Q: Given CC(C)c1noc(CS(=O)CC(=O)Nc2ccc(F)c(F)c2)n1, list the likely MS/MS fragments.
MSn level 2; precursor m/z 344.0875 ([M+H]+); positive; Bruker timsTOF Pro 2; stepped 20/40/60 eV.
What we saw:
m/z 218.0087 | 4; 214.0141 | 2; 199.9987 | 9; 173.0389 | 100; 172.0579 | 7; 172.0034 | 4; 168.0266 | 17; 157.0439 | 7; 143.0831 | 3; 140.0317 | 3; 130.9920 | 6; 130.0472 | 7; 129.0397 | 5; 127.0876 | 21; 126.0796 | 6; 114.9966 | 2; 99.0925 | 4; 88.9703 | 22; 87.0201 | 8.
Ion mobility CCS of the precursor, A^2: 171.3
